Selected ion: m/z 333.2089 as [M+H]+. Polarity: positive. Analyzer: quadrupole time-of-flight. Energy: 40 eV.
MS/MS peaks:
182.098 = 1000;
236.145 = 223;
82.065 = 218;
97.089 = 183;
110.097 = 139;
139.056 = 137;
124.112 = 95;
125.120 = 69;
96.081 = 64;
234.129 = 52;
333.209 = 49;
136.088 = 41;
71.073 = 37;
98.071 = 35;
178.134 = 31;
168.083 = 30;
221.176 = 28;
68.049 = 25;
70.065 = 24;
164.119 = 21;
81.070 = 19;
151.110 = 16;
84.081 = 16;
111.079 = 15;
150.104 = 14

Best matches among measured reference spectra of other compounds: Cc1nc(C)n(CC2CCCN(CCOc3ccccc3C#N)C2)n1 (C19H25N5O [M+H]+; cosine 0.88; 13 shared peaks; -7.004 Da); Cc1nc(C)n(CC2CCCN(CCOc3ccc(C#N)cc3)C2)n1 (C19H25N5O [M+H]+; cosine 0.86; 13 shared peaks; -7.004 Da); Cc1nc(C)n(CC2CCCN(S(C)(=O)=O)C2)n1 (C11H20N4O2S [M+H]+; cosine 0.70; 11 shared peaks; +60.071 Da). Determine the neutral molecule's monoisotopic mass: 332.2012. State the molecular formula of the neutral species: C18H25FN4O. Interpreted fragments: 236.145 C14H19FNO+; 182.098 C10H13FNO+; 82.065 C5H8N+. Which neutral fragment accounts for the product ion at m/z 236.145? C4H7N3. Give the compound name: 3-[(3,5-dimethyl-1H-1,2,4-triazol-1-yl)methyl]-1-[2-(2-fluorophenoxy)ethyl]piperidine. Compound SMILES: c1(OCCN2CCCC(Cn3nc(C)nc3C)C2)ccccc1F.
